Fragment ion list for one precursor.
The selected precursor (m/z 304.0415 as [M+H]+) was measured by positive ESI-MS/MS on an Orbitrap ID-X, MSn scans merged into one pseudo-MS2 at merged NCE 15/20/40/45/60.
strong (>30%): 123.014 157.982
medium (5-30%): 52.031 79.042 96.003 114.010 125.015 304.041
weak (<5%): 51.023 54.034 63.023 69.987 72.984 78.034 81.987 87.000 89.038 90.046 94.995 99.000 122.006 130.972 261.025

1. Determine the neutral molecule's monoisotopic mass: 303.0345
2. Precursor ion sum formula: C13H11ClN5S+
3. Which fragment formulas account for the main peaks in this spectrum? 157.982 C6H5ClNS+; 125.015 C7H6Cl+; 123.014 C6H5NS+; 122.006 C6H4NS+
4. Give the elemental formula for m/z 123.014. C6H5NS+
5. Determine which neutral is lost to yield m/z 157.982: C7H6N4
6. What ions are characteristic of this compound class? 125.015 = chlorobenzyl
7. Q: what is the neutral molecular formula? C13H10ClN5S
8. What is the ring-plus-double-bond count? 11
9. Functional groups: aniline nitrogen, benzene ring, aryl chloride
10. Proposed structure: Nc1ccc(Sc2nnnn2-c2ccccc2)c(Cl)c1
11. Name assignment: 3-Chloro-4-(1-phenyl-1H-tetrazol-5-ylsulfanyl)-phenylamine
